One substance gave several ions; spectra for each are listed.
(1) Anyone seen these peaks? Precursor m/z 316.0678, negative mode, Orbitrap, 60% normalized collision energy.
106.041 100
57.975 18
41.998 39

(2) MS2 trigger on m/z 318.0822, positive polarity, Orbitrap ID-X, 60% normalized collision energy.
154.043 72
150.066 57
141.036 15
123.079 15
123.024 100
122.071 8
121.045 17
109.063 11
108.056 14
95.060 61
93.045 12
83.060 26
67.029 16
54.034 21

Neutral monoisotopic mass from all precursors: 317.0751 from 316.0678 as [M-H]-; 317.0749 from 318.0822 as [M+H]+.
- Elemental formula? C14H12FN5OS
- Peak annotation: from the [M+H]+ precursor, 154.043 C6H8N3S+, 141.036 C5H7N3S+, 108.056 C5H6N3+, 95.060 C5H7N2+, 67.029 C3H3N2+
- Structure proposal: Cc1cc(N)nc(SCc2nnc(-c3ccc(F)cc3)o2)n1
